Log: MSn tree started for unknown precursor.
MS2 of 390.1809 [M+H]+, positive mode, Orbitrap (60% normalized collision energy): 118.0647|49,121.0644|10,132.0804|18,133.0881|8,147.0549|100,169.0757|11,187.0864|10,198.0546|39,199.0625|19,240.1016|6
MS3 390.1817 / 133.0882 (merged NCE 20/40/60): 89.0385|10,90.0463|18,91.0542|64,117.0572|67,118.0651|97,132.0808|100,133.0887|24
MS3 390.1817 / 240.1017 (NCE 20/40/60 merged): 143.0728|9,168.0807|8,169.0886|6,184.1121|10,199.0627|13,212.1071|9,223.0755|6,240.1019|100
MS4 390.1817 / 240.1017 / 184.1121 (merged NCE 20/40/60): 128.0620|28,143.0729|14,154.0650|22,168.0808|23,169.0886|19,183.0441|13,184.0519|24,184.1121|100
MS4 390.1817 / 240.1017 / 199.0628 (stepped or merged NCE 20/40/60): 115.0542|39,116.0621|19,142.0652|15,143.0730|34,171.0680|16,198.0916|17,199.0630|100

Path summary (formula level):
C23H24N3O3+, minus C14H13N2O3 gives C9H11N+
C23H24N3O3+, minus C8H10N2O gives C15H14NO2+, minus C2O2 gives C13H14N+
C23H24N3O3+, minus C8H10N2O gives C15H14NO2+, minus C3H5 gives C12H9NO2+
1. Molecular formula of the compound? C23H23N3O3
2. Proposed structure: CC(=O)Nc1ccc(NC(=O)c2ccoc2CN2c3ccccc3CC2C)cc1
